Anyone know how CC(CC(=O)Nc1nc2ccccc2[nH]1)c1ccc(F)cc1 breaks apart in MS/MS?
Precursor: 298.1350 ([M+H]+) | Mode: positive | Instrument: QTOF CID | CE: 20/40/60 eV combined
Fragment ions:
Masse 77.0389, Int. 27 "C6H5+" / Masse 92.0501, Int. 78 / Masse 103.0551, Int. 85 / Masse 123.0612, Int. 116 "C8H8F+" / Masse 134.0722, Int. 999 / Masse 298.1352, Int. 240 "C17H17FN3O+"
Collision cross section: 166.5
